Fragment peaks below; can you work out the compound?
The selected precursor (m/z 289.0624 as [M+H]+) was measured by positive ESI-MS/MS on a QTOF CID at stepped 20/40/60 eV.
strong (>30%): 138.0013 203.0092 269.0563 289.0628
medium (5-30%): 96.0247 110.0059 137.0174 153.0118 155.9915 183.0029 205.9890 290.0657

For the [M+H]+ case the neutral comes to 289.0624 - 1.0073 = 288.0551 Da.
Accurate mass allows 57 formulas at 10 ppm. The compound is C12H11F3N2OS (+2.4 ppm, 7 rings plus double bonds).
Given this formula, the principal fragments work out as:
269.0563 C12H11F2N2OS+, loss of hydrogen fluoride (FH)
205.9890 C7H3F3NOS+, loss of C5H9N
203.0092 C7H5F2N2OS+, loss of C5H7F
183.0029 C7H4FN2OS+, loss of C5H8F2
153.0118 C6H5N2OS+, loss of C6H7F3
138.0013 C6H4NOS+, loss of C6H8F3N
110.0059 C5H4NS+, loss of C7H8F3NO
Observed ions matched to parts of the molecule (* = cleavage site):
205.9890 *C(=O)c1cccnc1SC(F)(F)F
153.0118 *NC(=O)c1cccnc1S*
138.0013 *Sc1ncccc1C(*)=O
110.0059 *Sc1ncccc1*
Correct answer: O=C(NC1CC=CC1)c1cccnc1SC(F)(F)F with formula C12H11F3N2OS
